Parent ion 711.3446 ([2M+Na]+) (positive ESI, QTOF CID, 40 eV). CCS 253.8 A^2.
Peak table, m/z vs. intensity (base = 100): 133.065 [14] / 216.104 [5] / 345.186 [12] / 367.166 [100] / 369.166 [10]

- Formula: C16H28N2O4S
- SMILES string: O=C(CC1CCCO1)N1CCC(S(=O)(=O)N2CCCCC2)CC1
